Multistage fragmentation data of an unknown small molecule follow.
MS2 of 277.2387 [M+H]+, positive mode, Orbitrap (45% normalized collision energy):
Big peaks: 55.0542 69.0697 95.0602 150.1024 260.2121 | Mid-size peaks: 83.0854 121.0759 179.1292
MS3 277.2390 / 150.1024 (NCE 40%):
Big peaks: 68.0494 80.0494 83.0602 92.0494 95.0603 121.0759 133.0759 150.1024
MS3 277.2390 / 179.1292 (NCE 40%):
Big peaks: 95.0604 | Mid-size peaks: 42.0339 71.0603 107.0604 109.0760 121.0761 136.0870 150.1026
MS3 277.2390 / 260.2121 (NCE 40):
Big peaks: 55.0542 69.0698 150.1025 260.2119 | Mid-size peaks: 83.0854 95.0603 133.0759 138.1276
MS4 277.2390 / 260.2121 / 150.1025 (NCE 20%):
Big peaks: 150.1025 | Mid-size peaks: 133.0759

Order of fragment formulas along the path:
C16H29N4+, minus C8H17N gives C8H12N3+
C16H29N4+, minus C7H14 gives C9H15N4+
C16H29N4+, minus H3N gives C16H26N3+, minus C8H14 gives C8H12N3+
Formula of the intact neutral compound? C16H28N4. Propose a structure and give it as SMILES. C(CC(C)(C)C1CC1)N1CC(N)C(c2cnn(C)c2)C1.
